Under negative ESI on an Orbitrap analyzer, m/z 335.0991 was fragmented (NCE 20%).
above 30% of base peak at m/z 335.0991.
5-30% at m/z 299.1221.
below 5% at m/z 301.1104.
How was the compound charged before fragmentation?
[M-H]-
Formulas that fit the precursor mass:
C17H21ClN2OS (+0.2 ppm), C9H16F4N4O5 (+2.1 ppm), C13H22FN2O3PS (-2.7 ppm), C10H18ClFN8S (+4.8 ppm); 38 CHNOPSFCl formulas within 5 ppm
What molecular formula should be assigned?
C17H21ClN2OS
What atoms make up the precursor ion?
C17H20ClN2OS-
Fragment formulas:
299.1221 C17H19N2OS-
Candidate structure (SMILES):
CCCCCc1c(C)[nH]c(SCc2ccccc2Cl)nc1=O
